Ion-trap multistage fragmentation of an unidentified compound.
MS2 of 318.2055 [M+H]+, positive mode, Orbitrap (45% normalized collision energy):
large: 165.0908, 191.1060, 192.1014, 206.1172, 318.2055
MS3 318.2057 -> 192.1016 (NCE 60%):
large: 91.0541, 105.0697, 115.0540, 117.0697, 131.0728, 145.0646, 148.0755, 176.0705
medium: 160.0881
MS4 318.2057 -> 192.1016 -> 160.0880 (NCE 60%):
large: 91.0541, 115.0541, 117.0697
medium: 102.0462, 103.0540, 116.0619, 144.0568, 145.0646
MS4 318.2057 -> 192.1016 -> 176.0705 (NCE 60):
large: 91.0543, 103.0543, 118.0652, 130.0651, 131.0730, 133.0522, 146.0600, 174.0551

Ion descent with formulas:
C19H28NO3+ -(C8H14O)-> C11H14NO2+ -(H2NO)-> C11H12O+
C19H28NO3+ -(C8H14O)-> C11H14NO2+ -(CH4)-> C10H10NO2+
1. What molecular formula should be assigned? C19H27NO3
2. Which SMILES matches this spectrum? COc1cc2c(cc1OC)C1C(CC(C)C)C(=O)CCN1CC2
